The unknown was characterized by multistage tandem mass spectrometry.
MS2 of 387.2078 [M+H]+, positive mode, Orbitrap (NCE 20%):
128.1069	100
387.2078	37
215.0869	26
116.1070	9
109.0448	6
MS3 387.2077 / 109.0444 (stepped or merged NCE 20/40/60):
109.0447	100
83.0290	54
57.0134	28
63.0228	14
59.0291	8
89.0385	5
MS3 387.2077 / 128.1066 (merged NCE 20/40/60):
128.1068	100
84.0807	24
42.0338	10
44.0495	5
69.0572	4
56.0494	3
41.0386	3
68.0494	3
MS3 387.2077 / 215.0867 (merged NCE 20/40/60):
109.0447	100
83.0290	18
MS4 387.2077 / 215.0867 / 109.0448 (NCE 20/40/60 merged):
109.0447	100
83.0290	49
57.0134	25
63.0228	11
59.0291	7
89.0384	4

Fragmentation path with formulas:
C22H28FN2O3+, minus C15H22N2O3 gives C7H6F+
C22H28FN2O3+, minus C15H14FNO2 gives C7H14NO+
C22H28FN2O3+, minus C8H16N2O2 gives C14H12FO+, minus C7H6O gives C7H6F+
FORMULA	C22H27FN2O3
SMILES	CC(C)(C(=O)NCc1ccc(OCc2cccc(F)c2)cc1)N1CCOCC1
